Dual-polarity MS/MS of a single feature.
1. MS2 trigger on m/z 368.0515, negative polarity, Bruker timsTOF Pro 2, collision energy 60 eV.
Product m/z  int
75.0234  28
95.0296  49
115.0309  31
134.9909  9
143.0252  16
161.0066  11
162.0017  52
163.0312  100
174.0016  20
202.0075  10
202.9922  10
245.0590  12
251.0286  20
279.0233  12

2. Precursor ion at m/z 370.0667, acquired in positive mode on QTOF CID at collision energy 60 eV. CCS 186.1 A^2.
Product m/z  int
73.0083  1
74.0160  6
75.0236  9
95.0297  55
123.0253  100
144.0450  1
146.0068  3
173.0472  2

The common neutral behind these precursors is 369.0588 from 368.0515 as [M-H]-; 369.0594 from 370.0667 as [M+H]+.
Formula: C18H12FN3O3S
Fragments: from the [M-H]- precursor, 202.0075 C9H4N3OS-, 174.0016 C9H4NOS-, 95.0296 C6H4F-, 75.0234 C6H3-
Smiles: O=C1COc2ccc(-c3csc(NC(=O)c4ccccc4F)n3)cc2N1
